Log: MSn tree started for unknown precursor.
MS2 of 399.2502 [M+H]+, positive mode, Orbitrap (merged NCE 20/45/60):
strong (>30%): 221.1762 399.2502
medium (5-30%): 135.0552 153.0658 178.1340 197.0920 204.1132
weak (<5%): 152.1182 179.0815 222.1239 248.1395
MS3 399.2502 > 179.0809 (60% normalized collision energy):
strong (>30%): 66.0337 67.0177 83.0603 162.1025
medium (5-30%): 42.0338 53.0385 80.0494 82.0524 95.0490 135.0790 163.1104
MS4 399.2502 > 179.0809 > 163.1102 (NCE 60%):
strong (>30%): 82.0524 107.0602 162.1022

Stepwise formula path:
C21H31N6O2+ -(C12H20N4)-> C9H11N2O2+
1. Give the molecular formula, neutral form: C21H30N6O2
2. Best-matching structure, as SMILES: Cc1cc(N2CCN(C(=O)c3n[nH]c4c3CC(C)OC4C)CC2)nc(C(C)C)n1
